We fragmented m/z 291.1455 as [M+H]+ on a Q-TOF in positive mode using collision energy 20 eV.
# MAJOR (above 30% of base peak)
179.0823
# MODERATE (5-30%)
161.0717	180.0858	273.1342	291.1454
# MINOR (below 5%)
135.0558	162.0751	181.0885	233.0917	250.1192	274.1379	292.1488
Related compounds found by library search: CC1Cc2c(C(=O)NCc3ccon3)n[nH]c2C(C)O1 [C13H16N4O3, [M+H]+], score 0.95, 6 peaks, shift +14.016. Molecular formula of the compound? C14H18N4O3. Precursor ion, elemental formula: C14H19N4O3+. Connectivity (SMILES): Cc1cc(CNC(=O)c2n[nH]c3c2CC(C)OC3C)on1. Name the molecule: rac-(5R,7S)-5,7-dimethyl-N-[(3-methyl-1,2-oxazol-5-yl)methyl]-1H,4H,5H,7H-pyrano[3,4-c]pyrazole-3-carboxamide.
